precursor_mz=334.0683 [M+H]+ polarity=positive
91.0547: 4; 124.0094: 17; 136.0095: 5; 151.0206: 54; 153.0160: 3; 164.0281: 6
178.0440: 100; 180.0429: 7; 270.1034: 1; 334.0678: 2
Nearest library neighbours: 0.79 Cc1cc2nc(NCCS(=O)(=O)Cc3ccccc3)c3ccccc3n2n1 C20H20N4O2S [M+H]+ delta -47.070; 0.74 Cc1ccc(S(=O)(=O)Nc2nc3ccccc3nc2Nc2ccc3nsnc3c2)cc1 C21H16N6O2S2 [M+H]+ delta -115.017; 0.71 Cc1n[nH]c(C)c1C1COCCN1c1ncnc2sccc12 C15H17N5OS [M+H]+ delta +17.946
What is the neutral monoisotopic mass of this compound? 333.0606
Formulas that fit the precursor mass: C7H8F5N7O3 (+0.4 ppm), C15H15N3O2S2 (+1.4 ppm), C7H11F4N7O2S (-6.3 ppm), C10H13FN5O5P (-8.4 ppm), C10H13F2N7S2 (-9.5 ppm); 84 CHNOPSFCl formulas within 10 ppm
Formula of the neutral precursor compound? C15H15N3O2S2
Candidate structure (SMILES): n1cnc(NCCS(=O)(=O)Cc2ccccc2)c2ccsc12
Instrument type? Bruker timsTOF Pro 2
Which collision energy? 40 eV
CCS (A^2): 176.7
